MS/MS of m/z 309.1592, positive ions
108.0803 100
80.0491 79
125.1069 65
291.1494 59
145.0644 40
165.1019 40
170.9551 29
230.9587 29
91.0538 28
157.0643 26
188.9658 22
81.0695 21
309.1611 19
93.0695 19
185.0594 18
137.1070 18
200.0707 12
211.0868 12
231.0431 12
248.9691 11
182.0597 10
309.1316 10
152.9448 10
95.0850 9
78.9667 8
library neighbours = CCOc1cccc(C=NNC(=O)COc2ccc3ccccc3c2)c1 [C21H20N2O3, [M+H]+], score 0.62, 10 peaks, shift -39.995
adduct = [M+H]+
formula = C19H20N2O2
fragments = 291.1494 C19H19N2O+; 165.1019 C9H13N2O+; 157.0643 C11H9O+; 145.0644 C10H9O+; 125.1069 C7H13N2+; 108.0803 C7H10N+; 91.0538 C7H7+; 80.0491 C5H6N+
smiles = O=C(COc1ccc2ccccc2c1)NN=CC1CC=CCC1
instrument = Orbitrap ID-X
collision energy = NCE 20
